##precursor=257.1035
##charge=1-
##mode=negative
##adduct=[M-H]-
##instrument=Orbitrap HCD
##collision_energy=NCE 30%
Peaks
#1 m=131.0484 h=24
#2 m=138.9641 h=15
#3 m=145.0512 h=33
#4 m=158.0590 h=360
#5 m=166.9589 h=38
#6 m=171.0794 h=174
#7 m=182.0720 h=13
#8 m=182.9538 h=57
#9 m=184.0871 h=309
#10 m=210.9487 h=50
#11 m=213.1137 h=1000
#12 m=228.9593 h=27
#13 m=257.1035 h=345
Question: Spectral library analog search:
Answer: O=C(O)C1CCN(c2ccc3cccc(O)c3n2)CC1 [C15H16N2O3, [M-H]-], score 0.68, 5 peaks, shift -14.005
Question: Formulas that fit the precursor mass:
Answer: C8H15ClN8 (-0.2 ppm), C12H18O6 (+1.7 ppm), C10H20F2O3S (+2.5 ppm), C13H14N4O2 (-3.5 ppm); 9 CHNOPSFCl formulas within 5 ppm
Question: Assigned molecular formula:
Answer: C13H14N4O2
Question: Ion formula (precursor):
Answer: C13H13N4O2-
Question: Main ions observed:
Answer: 213.1137 C12H13N4-, 184.0871 C11H10N3-, 171.0794 C10H9N3-, 158.0590 C8H6N4-, 145.0512 C7H5N4-
Question: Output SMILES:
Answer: O=C(O)C1CCN(c2ccc3nccnc3n2)CC1
